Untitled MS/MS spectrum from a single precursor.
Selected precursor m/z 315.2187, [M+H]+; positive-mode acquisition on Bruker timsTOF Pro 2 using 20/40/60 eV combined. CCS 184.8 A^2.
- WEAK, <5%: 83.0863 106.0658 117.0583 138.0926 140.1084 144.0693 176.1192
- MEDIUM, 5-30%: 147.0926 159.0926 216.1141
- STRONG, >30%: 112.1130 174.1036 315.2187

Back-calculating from [M+H]+, 315.2187 - 1.0073 yields a neutral mass of 314.2114 Da.
Within 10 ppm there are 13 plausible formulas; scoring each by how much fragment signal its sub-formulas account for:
C18H26N4O +2.4 ppm, 100%
C8H27FN10S -3.4 ppm, 56%
C8H24F2N10O +3.7 ppm, 94%
C13H26F4N4 +6.6 ppm, 55%
C11H23FN10 +7.3 ppm, 65%
Result: C18H26N4O explains the most MS/MS signal at +2.4 ppm, RDBE 8.
Sub-formulas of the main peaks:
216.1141 C12H14N3O+, loss of C6H13N
174.1036 C10H12N3+, loss of C8H15NO
159.0926 C10H11N2+, loss of C8H16N2O
147.0926 C9H11N2+, loss of C9H16N2O
112.1130 C7H14N+, loss of C11H13N3O
Cleavage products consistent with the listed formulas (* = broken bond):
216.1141 *CC(=O)NCc1nc2cc(C)ccc2n1C
174.1036 *NCc1nc2cc(C)ccc2n1C
159.0926 *Cc1nc2cc(C)ccc2n1C
147.0926 *c1nc2cc(C)ccc2n1C
Assigned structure Cc1ccc2c(c1)nc(CNC(=O)CN1CCC(C)(C)C1)n2C; molecular formula C18H26N4O.
